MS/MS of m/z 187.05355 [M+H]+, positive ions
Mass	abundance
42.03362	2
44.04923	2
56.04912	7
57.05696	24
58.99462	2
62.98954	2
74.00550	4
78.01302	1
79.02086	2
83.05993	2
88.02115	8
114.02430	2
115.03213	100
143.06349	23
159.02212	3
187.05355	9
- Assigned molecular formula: C7H10N2O2S
- Fragmentation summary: 143.06349 C6H11N2S+, 115.03213 C4H7N2S+
- Superclass/class: Imidazoles
- Name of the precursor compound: Carbimazole
- Any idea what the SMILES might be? CCOC(=O)n1ccn(C)c1=S
- MS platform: Orbitrap ID-X
- CE: NCE 20/30/60 merged
